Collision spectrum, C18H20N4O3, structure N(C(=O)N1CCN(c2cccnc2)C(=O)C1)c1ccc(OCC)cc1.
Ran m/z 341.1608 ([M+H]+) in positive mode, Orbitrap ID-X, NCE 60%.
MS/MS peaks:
56.0492:14 = C3H6N+, 107.0600:69 = C6H7N2+, 119.0600:19 = C7H7N2+, 121.0756:100 = C7H9N2+, 133.0757:29 = C8H9N2+, 150.1022:94 = C8H12N3+, 176.0817:13 = C9H10N3O+, 178.0973:35 = C9H12N3O+
